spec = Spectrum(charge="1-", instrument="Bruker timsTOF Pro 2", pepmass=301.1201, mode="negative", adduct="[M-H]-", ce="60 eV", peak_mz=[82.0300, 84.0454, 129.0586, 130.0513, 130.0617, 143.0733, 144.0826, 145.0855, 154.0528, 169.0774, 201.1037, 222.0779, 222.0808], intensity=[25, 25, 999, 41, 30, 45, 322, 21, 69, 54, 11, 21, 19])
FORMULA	C16H18N2O4
SMILES	CCc1cccc2[nH]c(C(=O)N3CCC(O)(C(=O)O)C3)cc12
NAME	1-(4-ethyl-1H-indole-2-carbonyl)-3-hydroxypyrrolidine-3-carboxylic acid
